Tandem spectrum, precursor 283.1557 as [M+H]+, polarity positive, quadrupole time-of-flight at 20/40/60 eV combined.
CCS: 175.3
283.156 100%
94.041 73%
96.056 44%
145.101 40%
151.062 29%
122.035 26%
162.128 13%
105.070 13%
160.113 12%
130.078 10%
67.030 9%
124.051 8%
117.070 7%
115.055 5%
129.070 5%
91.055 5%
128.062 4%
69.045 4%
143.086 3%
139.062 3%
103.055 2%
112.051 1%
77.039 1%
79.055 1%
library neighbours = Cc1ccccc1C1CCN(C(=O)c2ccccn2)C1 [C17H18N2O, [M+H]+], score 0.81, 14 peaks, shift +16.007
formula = C16H18N4O
fragments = 162.128 C11H16N+, 160.113 C11H14N+, 151.062 C6H7N4O+, 145.101 C11H13+, 122.035 C5H4N3O+, 105.070 C8H9+, 96.056 C4H6N3+, 94.041 C4H4N3+
smiles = Cc1ccccc1C1CCN(C(=O)c2nccnc2N)C1
